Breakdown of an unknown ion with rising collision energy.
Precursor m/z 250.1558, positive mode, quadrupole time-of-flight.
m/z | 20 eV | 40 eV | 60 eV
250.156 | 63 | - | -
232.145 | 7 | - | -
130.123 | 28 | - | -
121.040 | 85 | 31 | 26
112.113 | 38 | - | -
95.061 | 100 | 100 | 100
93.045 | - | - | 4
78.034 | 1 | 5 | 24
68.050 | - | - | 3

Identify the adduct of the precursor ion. [M+H]+. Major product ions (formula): 130.123 C7H16NO+; 121.040 C6H5N2O+; 112.113 C7H14N+; 95.061 C5H7N2+; 78.034 C5H4N+. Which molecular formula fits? C13H19N3O2. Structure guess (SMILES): O=C(NCC1(O)CCCCC1)Nc1ccncc1.
